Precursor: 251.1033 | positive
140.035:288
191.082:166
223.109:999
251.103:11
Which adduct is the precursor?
[M+H]+
Monoisotopic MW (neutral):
250.0954
Possible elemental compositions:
C12H14N2O4 (+2.7 ppm), C13H10N6 (-2.7 ppm), C10H16F2N2OS (+3.5 ppm), C12H14F4O (-8.2 ppm), C12H15ClN4 (-10.0 ppm); 16 CHNOPSFCl formulas within 10 ppm
From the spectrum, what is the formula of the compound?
C12H14N2O4
What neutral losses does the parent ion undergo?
CO (carbon monoxide) to 223.109
Functional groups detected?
carboxylic acid; amide
Output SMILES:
Cc1cc(CC(=O)NC2CC3(C(=O)O)CC23)no1
Instrument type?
Bruker timsTOF Pro 2
CE:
20 eV
Collision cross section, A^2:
153.1
